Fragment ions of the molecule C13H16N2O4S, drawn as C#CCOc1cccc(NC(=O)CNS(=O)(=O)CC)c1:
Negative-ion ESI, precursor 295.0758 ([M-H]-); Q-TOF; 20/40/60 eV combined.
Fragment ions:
**+++ (> 30 %)** 295.077 [C13H15N2O4S-]	256.053 [C10H12N2O4S-]	203.083 [C11H11N2O2-]	163.051 [C8H7N2O2-]	146.061 [C9H8NO-]	134.025 [C7H4NO2-]	131.038 [C8H5NO-]	108.045 [C6H6NO-]	107.038 [C6H5NO-]
**++ (5–30 %)** 148.007 [C4H6NO3S-]	145.054 [C9H7NO-]	144.046 [C9H6NO-]	108.013 [C2H6NO2S-]	93.002 [C2H5O2S-]	63.963 [O2S-]
**+ (≤ 5 %)** 201.067 [C11H9N2O2-]	174.055 [C10H8NO2-]	118.066 [C8H8N-]	79.981 [H2NO2S-]
Ion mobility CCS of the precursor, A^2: 172.2
